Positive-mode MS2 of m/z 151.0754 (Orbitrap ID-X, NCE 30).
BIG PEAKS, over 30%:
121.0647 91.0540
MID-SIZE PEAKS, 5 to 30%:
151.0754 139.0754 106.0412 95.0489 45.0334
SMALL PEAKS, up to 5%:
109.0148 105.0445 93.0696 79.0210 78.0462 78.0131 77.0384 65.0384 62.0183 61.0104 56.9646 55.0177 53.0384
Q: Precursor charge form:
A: [M+H-H2O]+
Q: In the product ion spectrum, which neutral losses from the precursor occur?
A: CH2O (formaldehyde) to 121.0647, C3H6O2 (C3H6O2 (methyl acetate or propionic acid)) to 77.0384
Q: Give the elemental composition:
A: C9H12O3
Q: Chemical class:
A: Benzenoids > Benzene and substituted derivatives > Methoxybenzenes
Q: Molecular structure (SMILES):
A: COc1ccc(CO)c(OC)c1
Q: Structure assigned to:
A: 2,4-Dimethoxybenzyl alcohol
